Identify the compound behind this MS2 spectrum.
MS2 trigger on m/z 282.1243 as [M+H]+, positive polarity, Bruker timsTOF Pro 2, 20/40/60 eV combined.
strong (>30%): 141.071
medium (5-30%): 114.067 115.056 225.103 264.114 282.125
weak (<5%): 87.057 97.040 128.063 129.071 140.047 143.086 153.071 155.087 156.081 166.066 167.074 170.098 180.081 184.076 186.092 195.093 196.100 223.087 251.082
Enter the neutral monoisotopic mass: 281.1164
What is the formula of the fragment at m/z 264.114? C16H14N3O+
State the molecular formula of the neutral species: C16H15N3O2
Tentative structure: CNC(=O)Cc1noc(Cc2ccc3ccccc3c2)n1
